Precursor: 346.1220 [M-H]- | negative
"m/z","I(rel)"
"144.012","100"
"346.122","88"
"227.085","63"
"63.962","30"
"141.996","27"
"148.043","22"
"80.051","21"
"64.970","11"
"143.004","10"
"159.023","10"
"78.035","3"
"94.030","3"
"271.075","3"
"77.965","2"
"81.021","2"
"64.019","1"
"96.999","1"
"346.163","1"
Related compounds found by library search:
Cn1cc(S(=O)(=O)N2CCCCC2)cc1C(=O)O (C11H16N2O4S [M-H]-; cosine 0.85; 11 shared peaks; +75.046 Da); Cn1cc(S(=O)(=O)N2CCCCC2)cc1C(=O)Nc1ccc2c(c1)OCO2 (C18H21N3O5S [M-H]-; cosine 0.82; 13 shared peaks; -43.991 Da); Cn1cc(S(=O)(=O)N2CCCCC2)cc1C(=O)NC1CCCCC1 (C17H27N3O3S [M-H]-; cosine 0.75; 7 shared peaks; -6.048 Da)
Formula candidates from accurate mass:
C14H19F2N3O5 (0.0 ppm), C18H14FN7 (-0.6 ppm), C10H24ClFN5O3P (+1.0 ppm), C14H25ClF3NOS (-1.4 ppm), C17H21N3O3S (-3.1 ppm); 34 CHNOPSFCl formulas within 5 ppm
Identify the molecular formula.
C17H21N3O3S
Label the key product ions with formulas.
227.085 C10H15N2O2S-; 148.043 C5H10NO2S-; 144.012 C5H6NO2S-; 143.004 C5H5NO2S-; 141.996 C5H4NO2S-; 80.051 C5H6N-; 64.970 HO2S-; 63.962 O2S-
Identify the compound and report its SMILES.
c1cccc(NC(=O)c2cc(S(=O)(=O)N3CCCCC3)cn2C)c1
Name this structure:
1-METHYL-N-PHENYL-4-(PIPERIDINE-1-SULFONYL)-1H-PYRROLE-2-CARBOXAMIDE
MS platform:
Orbitrap ID-X, MSn scans merged into one pseudo-MS2
Energy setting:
NCE 20/40/45/60 merged
